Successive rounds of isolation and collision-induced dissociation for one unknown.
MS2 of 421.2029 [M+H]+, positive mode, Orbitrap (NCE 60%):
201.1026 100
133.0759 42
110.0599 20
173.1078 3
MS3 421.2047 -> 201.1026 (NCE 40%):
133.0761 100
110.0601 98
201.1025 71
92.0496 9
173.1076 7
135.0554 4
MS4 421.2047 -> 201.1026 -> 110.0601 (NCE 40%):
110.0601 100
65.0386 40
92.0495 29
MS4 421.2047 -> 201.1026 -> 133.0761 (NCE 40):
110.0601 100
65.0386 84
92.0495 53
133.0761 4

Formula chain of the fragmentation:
C24H26FN4O2+ -(C12H13FN2O)-> C12H13N2O+ -(C4H4O)-> C8H9N2+
Q: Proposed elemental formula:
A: C24H25FN4O2
Q: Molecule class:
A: Organoheterocyclic compounds / Pyridopyrimidines
Q: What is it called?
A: Ocaperidone
Q: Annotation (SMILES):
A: n12cccc(C)c1nc(C)c(CCN1CCC(c3noc4cc(F)ccc34)CC1)c2=O
